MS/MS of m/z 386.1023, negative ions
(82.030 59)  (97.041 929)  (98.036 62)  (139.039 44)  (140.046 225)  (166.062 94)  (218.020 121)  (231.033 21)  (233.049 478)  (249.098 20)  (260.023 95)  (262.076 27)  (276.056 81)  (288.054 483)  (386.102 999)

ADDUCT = [M-H]-
NEUTRAL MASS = 387.1098
FORMULA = C18H18ClN5O3
PRECURSOR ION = C18H17ClN5O3-
RDBE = 12
SMILES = Cc1cc(NC(=O)N2CCCC(c3nc(-c4ccc(Cl)cc4)no3)C2)no1
INSTRUMENT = Bruker timsTOF Pro 2
COLLISION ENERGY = stepped 20/40/60 eV
CCS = 202.5
